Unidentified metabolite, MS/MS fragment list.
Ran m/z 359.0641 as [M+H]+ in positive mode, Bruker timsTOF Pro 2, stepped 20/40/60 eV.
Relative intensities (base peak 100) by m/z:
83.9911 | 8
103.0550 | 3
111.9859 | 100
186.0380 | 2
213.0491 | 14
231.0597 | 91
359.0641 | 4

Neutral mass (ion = [M+H]+): 359.0641 - 1.0073 = 358.0568 Da.
Considering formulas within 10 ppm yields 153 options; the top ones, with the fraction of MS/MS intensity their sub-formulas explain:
C18H9F3N2O3 +0.8 ppm, 100%
C8H7F5N8O3 +1.9 ppm, 100%
C16H14N4O2S2 +2.8 ppm, 100%
Tie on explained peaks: C16H14N4O2S2 vs C18H9F3N2O3. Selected C16H14N4O2S2 at +2.8 ppm, RDBE 12.
Annotated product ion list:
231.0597 C12H11N2OS+, loss of C4H4N2OS
213.0491 C12H9N2S+, loss of C4H6N2O2S
111.9859 C4H2NOS+, loss of C12H13N3OS
83.9911 C3H2NS+, loss of C13H13N3O2S
Matched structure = N-{1-phenyl-2-[(1,3-thiazol-4-yl)formamido]ethyl}-1,3-thiazole-4-carboxamide, C16H14N4O2S2, O=C(NCC(NC(=O)c1cscn1)c1ccccc1)c1cscn1
